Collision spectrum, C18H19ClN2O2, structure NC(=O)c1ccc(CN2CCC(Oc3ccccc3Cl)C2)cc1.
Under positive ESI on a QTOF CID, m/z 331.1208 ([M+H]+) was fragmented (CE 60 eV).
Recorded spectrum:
mass_to_charge <- c(106.066, 77.039, 79.054, 134.061)
y <- c(100, 10, 7, 6)
ann <- c("C7H8N+", "C6H5+", "C6H7+", "C8H8NO+")
CCS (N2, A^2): 182.5
